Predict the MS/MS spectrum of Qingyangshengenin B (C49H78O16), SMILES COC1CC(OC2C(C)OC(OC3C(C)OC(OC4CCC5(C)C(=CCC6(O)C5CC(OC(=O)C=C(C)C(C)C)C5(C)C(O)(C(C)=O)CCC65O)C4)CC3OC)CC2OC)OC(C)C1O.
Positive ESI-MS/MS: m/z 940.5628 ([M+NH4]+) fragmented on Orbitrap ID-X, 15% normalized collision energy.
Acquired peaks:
mz,intensity,formula
97.064,100,C6H9O+
145.086,31,C7H13O3+
345.206,20,
327.195,17,
257.138,16,C13H21O5+
95.049,12,C6H7O+
113.059,10,C6H9O2+
239.127,7,C13H19O4+
